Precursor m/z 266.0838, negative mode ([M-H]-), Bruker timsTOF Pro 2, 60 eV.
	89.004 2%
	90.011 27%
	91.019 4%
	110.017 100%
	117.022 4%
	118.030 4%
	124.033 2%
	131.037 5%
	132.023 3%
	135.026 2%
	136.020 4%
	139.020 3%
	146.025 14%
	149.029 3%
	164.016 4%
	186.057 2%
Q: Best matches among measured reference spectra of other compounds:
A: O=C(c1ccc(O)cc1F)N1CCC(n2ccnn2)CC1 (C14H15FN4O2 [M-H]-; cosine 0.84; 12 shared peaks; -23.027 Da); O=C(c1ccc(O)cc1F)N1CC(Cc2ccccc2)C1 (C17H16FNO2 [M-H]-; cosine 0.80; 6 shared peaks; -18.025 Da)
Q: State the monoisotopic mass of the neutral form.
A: 267.0907
Q: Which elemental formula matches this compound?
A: C13H14FNO4
Q: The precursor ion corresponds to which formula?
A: C13H13FNO4-
Q: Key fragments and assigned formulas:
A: 146.025 C8H4NO2-, 136.020 C7H3FNO-, 110.017 C6H3FO-, 91.019 C6H3O-, 90.011 C6H2O-
Q: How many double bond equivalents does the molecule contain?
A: 7
Q: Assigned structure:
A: COC(=O)CN(C(=O)c1ccc(O)cc1F)C1CC1
